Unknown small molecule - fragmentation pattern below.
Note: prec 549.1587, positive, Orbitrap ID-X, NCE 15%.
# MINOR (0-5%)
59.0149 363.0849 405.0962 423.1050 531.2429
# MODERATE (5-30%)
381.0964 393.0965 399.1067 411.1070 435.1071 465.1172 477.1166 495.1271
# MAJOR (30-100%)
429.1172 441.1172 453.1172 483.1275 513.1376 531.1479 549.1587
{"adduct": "[M+H]+", "formula": "C26H28O13", "name": "Chrysin 6-C-glucoside 8-C-arabinoside", "smiles": "O=c1cc(-c2ccccc2)oc2c(C3OCC(O)C(O)C3O)c(O)c(C3OC(CO)C(O)C(O)C3O)c(O)c12"}
